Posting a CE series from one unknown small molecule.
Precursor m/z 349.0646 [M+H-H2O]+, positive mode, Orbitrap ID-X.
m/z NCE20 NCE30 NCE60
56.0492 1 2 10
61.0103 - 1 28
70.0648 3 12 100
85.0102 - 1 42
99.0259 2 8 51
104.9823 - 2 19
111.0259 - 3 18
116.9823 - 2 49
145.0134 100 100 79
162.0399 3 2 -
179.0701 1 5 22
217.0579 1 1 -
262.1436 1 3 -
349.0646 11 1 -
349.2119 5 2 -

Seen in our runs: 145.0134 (C6H9S2+) tops the low-energy scan, 70.0648 (C4H8N+) tops the high-energy scan.
- Formula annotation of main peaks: 145.0134 C6H9S2+, 116.9823 C4H5S2+, 111.0259 C6H7S+, 104.9823 C3H5S2+, 99.0259 C5H7S+, 85.0102 C4H5S+, 70.0648 C4H8N+, 61.0103 C2H5S+
- Predicted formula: C14H17F3N2O2S2
- What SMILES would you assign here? O=C(NCC1(O)CSCCSC1)Nc1ccc(C(F)(F)F)cc1
